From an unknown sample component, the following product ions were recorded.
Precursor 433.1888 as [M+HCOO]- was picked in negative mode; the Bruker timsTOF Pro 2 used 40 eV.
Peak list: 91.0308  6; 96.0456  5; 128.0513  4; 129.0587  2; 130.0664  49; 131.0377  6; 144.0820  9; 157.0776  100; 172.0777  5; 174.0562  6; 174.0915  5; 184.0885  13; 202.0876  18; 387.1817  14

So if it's [M+HCOO]-, the molecule itself is 433.1888 - 44.9982 = 388.1906 Da.
Mass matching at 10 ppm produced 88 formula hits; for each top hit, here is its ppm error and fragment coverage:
C16H24N10S 0.0 ppm, 100%
C18H27F3N4S -0.7 ppm, 100%
C20H25FN4O3 -1.2 ppm, 100%
C23H24N4O2 +1.7 ppm, 100%
C18H25ClN8 +3.9 ppm, 100%
Both C23H24N4O2 and C16H24N10S annotate the same product ions, yet the formula is C23H24N4O2 (+1.7 ppm, RDBE 14).
Given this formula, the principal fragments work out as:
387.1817 C23H23N4O2-, loss of formic acid from the adduct (CH2O2)
202.0876 C12H12NO2-, loss of C12H13N3O2
184.0885 C11H10N3-, loss of C13H15NO4
157.0776 C10H9N2-, loss of C14H16N2O4
130.0664 C9H8N-, loss of C15H17N3O4
So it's O=C(NC(c1ccccc1)C1CCOC1)N1Cc2cnn(-c3ccccc3)c2C1, which fits C23H24N4O2.
